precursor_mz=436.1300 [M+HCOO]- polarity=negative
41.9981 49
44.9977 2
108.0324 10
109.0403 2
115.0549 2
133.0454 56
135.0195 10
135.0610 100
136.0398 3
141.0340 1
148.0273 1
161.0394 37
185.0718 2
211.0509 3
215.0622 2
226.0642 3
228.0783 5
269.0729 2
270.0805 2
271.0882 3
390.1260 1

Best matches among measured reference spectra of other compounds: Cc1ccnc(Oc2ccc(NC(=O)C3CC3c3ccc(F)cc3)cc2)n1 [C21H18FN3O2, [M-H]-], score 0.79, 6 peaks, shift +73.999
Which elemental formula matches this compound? C22H18FN3O3
Can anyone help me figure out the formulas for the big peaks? 135.0610 C9H8F-, 133.0454 C9H6F-, 41.9981 CNO-
Which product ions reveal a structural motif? 41.9981 = cyanate
SMILES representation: c1cc(NC(=O)C2CC2c2ccc(F)cc2)cnc1Oc1cccc(C(N)=O)c1
MS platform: Orbitrap ID-X
Energy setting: 60% (normalized)
